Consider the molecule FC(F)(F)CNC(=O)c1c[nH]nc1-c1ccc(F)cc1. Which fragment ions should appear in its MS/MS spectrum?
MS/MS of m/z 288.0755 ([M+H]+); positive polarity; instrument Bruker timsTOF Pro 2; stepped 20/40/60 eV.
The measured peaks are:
95.0297 14
106.0102 5
107.0296 6
109.0453 8
122.0408 17
134.0410 17
136.0563 7
146.0408 6
162.0357 25
163.0675 23
189.0469 100
288.0763 99
